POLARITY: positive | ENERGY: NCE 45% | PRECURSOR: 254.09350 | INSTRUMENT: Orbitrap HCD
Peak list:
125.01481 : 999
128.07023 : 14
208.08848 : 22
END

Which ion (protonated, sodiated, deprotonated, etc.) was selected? [M+H]+
State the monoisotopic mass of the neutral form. 253.0870
Chemical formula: C13H16ClNO2
Looking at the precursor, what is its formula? C13H17ClNO2+
Assigned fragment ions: 125.01481 C7H6Cl+
Tentative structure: O=C(O)C1CCCN(Cc2ccccc2Cl)C1
